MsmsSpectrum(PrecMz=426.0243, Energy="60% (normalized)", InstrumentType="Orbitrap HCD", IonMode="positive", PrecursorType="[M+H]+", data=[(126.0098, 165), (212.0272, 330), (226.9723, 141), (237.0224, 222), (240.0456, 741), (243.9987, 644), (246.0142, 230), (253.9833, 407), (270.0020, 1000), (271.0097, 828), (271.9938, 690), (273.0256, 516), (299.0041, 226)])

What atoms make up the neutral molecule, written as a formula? C19H12ClN5OS2. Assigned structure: N#Cc1c(N)nc2sc(C(=O)Nc3ccc(Cl)cc3)c(N)c2c1-c1cccs1. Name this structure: 3,6-diamino-N-(4-chlorophenyl)-5-cyano-4-(2-thienyl)thieno[2,3-b]pyridine-2-carboxamide.
